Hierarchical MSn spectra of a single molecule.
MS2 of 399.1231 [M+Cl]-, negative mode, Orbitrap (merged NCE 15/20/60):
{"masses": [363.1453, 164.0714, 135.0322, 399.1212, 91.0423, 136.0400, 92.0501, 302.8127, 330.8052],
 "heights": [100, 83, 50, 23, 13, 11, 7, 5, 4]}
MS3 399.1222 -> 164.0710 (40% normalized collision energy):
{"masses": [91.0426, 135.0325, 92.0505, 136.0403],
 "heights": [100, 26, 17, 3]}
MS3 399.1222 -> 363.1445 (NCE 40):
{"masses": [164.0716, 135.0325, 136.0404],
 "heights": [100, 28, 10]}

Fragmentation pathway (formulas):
C20H20ClN4O3- -(C11H10ClN3O)-> C9H10NO2-
C20H20ClN4O3- -(ClH)-> C20H19N4O3-
Which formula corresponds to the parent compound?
C20H20N4O3
Identity:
Ethyl 4-((4-pyrazol-1-ylphenyl)methylcarbamoylamino)benzoate
Please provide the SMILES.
CCOC(=O)c1ccc(NC(=O)NCc2ccc(-n3cccn3)cc2)cc1
